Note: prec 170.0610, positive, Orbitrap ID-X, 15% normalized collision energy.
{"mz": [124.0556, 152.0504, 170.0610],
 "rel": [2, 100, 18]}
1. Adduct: [M+H]+
2. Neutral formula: C8H8FNO2
3. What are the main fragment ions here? 152.0504 C8H7FNO+
4. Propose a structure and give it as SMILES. CNc1ccc(F)cc1C(=O)O
